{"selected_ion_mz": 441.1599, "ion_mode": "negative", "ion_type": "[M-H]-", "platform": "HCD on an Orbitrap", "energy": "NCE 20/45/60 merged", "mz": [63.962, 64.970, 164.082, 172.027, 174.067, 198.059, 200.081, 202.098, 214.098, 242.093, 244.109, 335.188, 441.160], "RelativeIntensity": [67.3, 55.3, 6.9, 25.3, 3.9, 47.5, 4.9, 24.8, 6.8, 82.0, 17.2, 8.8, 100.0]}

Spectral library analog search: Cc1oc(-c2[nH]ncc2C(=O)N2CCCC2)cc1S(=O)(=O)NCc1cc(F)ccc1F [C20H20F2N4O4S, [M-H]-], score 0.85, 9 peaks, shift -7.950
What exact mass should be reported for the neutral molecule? 442.1675
Which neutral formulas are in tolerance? C22H26N4O4S (-0.7 ppm), C17H27ClN8O2S (+1.3 ppm), C14H30F3N2O8P (-4.5 ppm); 114 CHNOPSFCl formulas within 5 ppm
Which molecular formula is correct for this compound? C22H26N4O4S
Enter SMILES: Cc1oc(-c2[nH]ncc2C(=O)N2CCCC2)cc1S(=O)(=O)NCCCc1ccccc1
Q: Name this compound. 2-METHYL-N-(3-PHENYLPROPYL)-5-[4-(PYRROLIDINE-1-CARBONYL)-1H-PYRAZOL-5-YL]FURAN-3-SULFONAMIDE
